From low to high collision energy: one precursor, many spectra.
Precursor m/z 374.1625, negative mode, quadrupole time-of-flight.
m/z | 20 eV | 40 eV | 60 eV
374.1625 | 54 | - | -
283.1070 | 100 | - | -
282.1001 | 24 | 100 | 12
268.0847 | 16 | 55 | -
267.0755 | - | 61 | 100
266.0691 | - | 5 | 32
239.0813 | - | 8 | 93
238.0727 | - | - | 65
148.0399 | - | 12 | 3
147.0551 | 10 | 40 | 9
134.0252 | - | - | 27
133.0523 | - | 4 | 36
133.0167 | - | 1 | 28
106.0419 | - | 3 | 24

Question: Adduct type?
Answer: [M-H]-
Question: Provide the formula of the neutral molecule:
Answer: C21H21N5O2
Question: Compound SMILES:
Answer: COc1cc(CNc2cc(C)nc3ncnn23)ccc1OCc1ccccc1
Question: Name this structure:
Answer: N-{[4-(benzyloxy)-3-methoxyphenyl]methyl}-5-methyl-[1,2,4]triazolo[1,5-a]pyrimidin-7-amine
